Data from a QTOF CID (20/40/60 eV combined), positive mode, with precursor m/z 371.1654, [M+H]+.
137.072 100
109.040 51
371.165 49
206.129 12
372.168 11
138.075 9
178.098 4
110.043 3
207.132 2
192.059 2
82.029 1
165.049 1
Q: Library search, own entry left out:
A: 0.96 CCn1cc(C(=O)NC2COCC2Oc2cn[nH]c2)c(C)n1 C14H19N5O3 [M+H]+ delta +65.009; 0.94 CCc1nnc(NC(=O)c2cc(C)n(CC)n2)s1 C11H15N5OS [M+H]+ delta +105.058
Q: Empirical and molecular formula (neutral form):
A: C18H22N6OS
Q: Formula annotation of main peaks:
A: 206.129 C11H16N3O+; 178.098 C9H12N3O+; 137.072 C7H9N2O+; 109.040 C5H5N2O+
Q: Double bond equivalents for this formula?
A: 11
Q: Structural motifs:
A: amide; piperazine; thiophene; pyrazole; pyrimidine
Q: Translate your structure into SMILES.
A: CCn1cc(C(=O)N2CCN(c3ncnc4sc(C)cc34)CC2)c(C)n1
